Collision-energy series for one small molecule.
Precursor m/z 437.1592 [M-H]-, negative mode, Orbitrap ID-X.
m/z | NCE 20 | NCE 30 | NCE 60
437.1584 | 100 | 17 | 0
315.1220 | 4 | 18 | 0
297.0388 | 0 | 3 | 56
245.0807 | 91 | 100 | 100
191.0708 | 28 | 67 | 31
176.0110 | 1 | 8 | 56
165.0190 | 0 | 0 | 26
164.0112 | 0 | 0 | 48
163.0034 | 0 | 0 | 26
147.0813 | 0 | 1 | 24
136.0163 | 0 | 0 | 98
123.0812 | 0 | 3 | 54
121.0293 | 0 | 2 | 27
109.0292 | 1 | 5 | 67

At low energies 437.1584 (C25H25O7-) dominates the spectrum; 245.0807 (C14H13O4-) does so at high energies.
Molecular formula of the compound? C25H26O7. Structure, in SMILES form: C=C(C)C(O)Cc1c(O)cc(O)c2c(=O)c(CC=C(C)C)c(-c3ccc(O)cc3O)oc12.
